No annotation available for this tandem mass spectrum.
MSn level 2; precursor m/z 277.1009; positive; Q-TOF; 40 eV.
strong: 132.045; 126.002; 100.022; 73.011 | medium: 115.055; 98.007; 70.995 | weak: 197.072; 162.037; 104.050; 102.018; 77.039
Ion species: [M+H]+
Which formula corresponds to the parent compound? C14H16N2O2S
Q: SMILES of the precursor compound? Cc1ncsc1C(=O)Nc1cccc(CCCO)c1
Identify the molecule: N-[3-(3-hydroxypropyl)phenyl]-4-methyl-1,3-thiazole-5-carboxamide
